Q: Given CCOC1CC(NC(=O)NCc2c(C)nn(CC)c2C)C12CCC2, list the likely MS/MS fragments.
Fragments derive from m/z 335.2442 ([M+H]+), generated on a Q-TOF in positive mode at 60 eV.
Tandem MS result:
180.1138 ... 14 = C9H14N3O+; 152.0826 ... 5 = C7H10N3O+; 137.1081 ... 40 = C8H13N2+; 125.1083 ... 13 = C7H13N2+; 123.0924 ... 3 = C7H11N2+;
109.0766 ... 100 = C6H9N2+; 108.0689 ... 3 = C6H8N2+; 97.0765 ... 11 = C5H9N2+; 96.0684 ... 2 = C5H8N2+; 95.0612 ... 3 = C5H7N2+;
82.0663 ... 2 = C5H8N+; 68.0508 ... 6
Ion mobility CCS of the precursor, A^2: 190.3
